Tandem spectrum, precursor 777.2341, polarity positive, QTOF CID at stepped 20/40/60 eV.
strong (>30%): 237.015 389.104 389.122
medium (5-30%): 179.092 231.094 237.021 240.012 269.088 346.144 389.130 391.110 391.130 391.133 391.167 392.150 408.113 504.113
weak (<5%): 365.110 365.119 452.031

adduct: [2M+H]+
formula: C17H20N6OS2
rdbe: 11
smiles: O=C(c1cc2sc(N3CCCC3)nc2s1)N1CCC(n2cncn2)CC1
